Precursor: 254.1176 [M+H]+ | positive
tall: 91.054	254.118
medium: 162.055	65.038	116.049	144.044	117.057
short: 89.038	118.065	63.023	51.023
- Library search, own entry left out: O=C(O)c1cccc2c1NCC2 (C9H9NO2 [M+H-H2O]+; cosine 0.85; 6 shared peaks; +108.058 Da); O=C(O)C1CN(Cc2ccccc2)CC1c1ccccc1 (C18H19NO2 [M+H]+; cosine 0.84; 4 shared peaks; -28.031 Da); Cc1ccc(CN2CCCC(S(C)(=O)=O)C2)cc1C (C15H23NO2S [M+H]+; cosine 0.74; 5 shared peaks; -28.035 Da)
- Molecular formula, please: C16H15NO2
- Which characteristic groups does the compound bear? carboxylic acid, tertiary amine, benzene ring
- Any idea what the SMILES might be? O=C(O)c1cccc2c1CN(Cc1ccccc1)C2
- Instrument: Orbitrap ID-X, MSn scans merged into one pseudo-MS2
- Which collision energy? NCE 20/30/40/60 merged
